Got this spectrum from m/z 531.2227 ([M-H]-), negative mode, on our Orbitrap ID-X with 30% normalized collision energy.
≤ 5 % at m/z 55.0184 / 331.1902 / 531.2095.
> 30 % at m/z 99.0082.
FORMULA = C28H36O10
FRAGMENTS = 99.0082 C4H3O3-
CLASS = Prenol lipids / Terpene lactones
SMILES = C=C1CCC2C(C)(COC(=O)CCC(=O)O)C(OC(=O)CCC(=O)O)CCC2(C)C1C=CC1=CCOC1=O
NAME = Dehydroandrographolide succinate
